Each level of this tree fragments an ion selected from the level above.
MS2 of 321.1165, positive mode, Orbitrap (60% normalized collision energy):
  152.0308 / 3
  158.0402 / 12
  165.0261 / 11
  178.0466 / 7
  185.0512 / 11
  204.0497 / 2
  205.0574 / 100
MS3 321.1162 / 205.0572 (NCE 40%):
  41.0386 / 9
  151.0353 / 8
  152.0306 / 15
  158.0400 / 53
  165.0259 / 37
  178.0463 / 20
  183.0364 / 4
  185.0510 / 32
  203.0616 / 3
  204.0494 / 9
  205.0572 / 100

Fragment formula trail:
C15H15F2N4O2+, minus C4H8N2O2 gives C11H7F2N2+
ADDUCT	[M+H]+
FORMULA	C15H14F2N4O2
SMILES	COC1CC(c2nnc(C)o2)N(c2c(F)cc(C#N)cc2F)C1
